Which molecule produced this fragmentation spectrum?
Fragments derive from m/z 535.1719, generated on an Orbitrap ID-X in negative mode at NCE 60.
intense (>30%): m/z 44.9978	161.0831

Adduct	[M+HCOO]-
Formula	C23H22F4N6O2
Class	Organoheterocyclic compounds > Pyridines and derivatives > Bipyridines and oligopyridines
Smiles	CC(F)C1COC(=O)N1c1ccnc(NC(C)c2cc(C)c(-c3ccnc(C(F)(F)F)c3)cn2)n1
